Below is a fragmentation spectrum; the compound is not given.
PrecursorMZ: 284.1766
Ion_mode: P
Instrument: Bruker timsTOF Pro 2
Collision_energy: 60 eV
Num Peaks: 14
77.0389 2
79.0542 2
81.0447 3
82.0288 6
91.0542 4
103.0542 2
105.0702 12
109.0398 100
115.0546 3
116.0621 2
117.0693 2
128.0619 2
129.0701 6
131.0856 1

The [M+H]+ assignment implies a neutral mass of 284.1766 - 1.0073 = 283.1693 Da.
The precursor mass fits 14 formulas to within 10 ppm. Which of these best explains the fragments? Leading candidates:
C14H22FN3O2 -1.0 ppm, 93%
C17H21N3O +3.0 ppm, 99%
C10H18FN9 +8.5 ppm, 27%
C14H25N3OS -8.9 ppm, 91%
Scoring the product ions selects C17H21N3O (mass error +3.0 ppm, RDBE 9).
Key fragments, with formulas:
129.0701 C10H9+, loss of C7H13N3O
115.0546 C9H7+, loss of C8H15N3O
109.0398 C5H5N2O+, loss of C12H17N
105.0702 C8H9+, loss of C9H13N3O
91.0542 C7H7+, loss of C10H15N3O; benzyl/tropylium
82.0288 C4H4NO+, loss of C13H18N2
Fragment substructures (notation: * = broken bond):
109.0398 *C(=O)c1cnn(C)c1
105.0702 *C(*)c1ccc(C)cc1
91.0542 *c1ccc(C)cc1
What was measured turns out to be Cc1ccc(C2CCN(C(=O)c3cnn(C)c3)CC2)cc1, i.e. C17H21N3O.
